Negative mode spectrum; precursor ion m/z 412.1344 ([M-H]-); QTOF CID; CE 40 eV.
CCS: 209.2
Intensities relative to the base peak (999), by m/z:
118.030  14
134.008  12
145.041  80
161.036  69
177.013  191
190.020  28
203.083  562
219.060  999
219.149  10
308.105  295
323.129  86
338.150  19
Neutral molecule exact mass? 413.1409. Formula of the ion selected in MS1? C21H22N3O4S-. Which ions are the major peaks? 219.060 C11H11N2OS-; 177.013 C8H5N2OS-; 145.041 C8H5N2O-. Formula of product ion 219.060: C11H11N2OS-. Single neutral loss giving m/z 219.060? C10H11NO3. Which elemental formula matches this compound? C21H23N3O4S. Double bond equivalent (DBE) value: 12. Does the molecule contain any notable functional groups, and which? amide, methoxy, thioether, benzene ring, pyrimidine. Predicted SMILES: CCCn1c(SCC(=O)Nc2ccc(OC)c(OC)c2)nc2ccccc2c1=O.
